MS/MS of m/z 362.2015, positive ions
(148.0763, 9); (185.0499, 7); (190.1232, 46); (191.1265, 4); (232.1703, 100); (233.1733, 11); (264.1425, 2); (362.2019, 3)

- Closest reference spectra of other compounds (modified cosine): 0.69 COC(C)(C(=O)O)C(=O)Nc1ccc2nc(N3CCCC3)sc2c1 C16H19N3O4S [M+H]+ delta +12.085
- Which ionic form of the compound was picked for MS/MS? [M+H]+
- Chemical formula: C18H27N5OS
- What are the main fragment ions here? 232.1703 C15H22NO+; 190.1232 C12H16NO+; 185.0499 C6H9N4OS+
- Structural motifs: amide, thioether, benzene ring
- Compound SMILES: CCn1nnnc1SCCC(=O)Nc1c(C(C)C)cccc1C(C)C
- Instrument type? Bruker timsTOF Pro 2
- CE: 20 eV
- CCS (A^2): 189.7
